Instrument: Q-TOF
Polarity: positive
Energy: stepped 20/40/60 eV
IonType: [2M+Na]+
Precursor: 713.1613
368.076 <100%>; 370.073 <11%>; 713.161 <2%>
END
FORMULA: C15H15ClF3N3O
